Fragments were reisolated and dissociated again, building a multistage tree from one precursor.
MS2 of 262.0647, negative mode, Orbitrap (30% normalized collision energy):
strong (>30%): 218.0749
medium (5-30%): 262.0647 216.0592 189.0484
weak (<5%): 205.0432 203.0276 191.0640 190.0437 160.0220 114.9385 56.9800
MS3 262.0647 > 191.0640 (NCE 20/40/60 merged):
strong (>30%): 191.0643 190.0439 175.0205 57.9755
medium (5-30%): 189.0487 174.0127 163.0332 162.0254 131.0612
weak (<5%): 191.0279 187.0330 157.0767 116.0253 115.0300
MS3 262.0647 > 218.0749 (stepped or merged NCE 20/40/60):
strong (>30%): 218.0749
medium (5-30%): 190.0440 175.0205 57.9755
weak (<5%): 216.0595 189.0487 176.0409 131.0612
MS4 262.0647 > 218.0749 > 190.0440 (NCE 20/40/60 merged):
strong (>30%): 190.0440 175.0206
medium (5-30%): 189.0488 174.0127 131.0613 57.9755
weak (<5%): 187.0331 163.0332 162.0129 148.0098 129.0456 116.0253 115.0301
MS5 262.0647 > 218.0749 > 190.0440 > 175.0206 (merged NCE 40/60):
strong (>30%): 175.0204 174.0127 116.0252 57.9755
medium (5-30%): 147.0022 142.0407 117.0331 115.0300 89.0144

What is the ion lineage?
C12H12N3O2S- -(C2HNO2)-> C10H11N2S-
C12H12N3O2S- -(CO2)-> C11H12N3S- -(C2H4)-> C9H8N3S- -(CH3)-> C8H5N3S-
ADDUCT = [M-H]-
FORMULA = C12H13N3O2S
SMILES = O=C(O)CNc1ncnc2sc3c(c12)CCCC3
